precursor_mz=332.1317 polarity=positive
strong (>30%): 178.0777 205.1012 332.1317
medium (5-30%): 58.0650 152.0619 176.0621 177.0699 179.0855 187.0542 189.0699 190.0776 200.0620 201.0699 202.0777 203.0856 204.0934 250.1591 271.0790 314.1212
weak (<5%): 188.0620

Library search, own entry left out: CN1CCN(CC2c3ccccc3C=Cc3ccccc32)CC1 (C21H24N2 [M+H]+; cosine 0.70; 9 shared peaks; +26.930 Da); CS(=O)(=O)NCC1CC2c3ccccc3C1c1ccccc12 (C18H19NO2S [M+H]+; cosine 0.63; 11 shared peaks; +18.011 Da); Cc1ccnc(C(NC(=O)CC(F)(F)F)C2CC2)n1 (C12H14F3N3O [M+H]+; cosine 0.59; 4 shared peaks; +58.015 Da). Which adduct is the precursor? [M+H]+. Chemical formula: C18H21NO3S. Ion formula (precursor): C18H22NO3S+. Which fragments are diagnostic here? 58.0650 = dimethyliminium. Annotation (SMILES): c1ccc2c(c1)C(O)c1ccccc1S(=O)(=O)C2CCN(C)C. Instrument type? Orbitrap ID-X, MSn scans merged into one pseudo-MS2. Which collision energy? stepped or merged NCE 20/30/40/60.
